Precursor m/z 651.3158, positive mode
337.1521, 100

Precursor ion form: [2M+Na]+. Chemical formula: C18H22N2O3. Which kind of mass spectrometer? Bruker timsTOF Pro 2. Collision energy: 40 eV. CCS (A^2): 277.8.
